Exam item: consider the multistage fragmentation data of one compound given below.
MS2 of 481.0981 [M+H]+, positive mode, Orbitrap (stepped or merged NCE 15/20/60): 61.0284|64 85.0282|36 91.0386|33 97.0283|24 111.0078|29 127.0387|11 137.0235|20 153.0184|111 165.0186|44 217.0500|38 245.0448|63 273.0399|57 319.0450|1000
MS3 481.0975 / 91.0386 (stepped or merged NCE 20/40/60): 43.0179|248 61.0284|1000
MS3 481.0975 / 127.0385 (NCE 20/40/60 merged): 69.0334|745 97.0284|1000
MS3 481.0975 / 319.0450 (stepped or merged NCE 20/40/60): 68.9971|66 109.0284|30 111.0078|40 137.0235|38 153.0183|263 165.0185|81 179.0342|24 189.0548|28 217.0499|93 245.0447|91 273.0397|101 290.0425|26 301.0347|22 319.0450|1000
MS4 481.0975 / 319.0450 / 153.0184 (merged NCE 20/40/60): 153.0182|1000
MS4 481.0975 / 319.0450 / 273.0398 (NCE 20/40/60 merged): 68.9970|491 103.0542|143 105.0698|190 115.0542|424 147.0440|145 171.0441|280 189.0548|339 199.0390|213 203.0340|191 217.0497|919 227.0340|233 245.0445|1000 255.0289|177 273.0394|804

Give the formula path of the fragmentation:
C21H21O13+, minus C18H14O10 gives C3H7O3+
C21H21O13+, minus C15H14O10 gives C6H7O3+
C21H21O13+, minus C6H10O5 gives C15H11O8+, minus CH2O2 gives C14H9O6+
Chemical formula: C21H20O13
Which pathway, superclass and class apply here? Shikimates and Phenylpropanoids; Flavonoids
Name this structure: myricetin-3-O-hexoside
Write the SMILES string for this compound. O=c1c(OC2OC(CO)C(O)C(O)C2O)c(-c2cc(O)c(O)c(O)c2)oc2cc(O)cc(O)c12
